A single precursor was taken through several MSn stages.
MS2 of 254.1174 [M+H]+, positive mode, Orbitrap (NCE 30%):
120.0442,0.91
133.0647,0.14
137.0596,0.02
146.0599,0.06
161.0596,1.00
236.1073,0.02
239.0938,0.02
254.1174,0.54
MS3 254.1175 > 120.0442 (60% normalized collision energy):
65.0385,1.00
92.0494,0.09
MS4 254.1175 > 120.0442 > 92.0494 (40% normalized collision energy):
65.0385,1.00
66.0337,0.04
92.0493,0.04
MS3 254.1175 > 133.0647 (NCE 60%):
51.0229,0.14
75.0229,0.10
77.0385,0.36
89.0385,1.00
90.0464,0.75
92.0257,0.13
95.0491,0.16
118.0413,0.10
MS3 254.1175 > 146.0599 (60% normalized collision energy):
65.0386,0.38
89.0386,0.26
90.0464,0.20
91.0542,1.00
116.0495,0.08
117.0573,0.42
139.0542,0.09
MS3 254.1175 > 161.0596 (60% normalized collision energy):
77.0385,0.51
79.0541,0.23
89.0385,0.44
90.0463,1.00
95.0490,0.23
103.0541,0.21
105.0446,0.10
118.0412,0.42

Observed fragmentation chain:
C16H16NO2+ -(C9H10O)-> C7H6NO+ -(CO)-> C6H6N+
C16H16NO2+ -(C7H7NO)-> C9H9O+
C16H16NO2+ -(C7H8O)-> C9H8NO+
C16H16NO2+ -(C6H7N)-> C10H9O2+
- Which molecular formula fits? C16H15NO2
- Report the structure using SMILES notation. COc1ccc(C=CC(=O)c2ccc(N)cc2)cc1
- Which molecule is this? (2E)-1-(4-aminophenyl)-3-(4-methoxyphenyl)prop-2-en-1-one
